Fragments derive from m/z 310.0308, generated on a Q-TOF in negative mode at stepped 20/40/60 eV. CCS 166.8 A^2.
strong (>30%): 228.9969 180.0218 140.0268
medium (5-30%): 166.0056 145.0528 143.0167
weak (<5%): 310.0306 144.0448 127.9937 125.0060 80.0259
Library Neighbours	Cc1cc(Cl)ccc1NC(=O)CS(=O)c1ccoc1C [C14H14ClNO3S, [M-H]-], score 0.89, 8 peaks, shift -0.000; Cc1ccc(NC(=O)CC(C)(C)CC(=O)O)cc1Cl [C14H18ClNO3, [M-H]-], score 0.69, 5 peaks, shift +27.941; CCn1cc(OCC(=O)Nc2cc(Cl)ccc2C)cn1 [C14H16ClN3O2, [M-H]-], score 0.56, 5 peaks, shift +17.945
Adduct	[M-H]-
Neutral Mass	311.0383
Formula	C14H14ClNO3S
Rdbe	8
Smiles	Cc1ccc(Cl)cc1NC(=O)CS(=O)c1ccoc1C
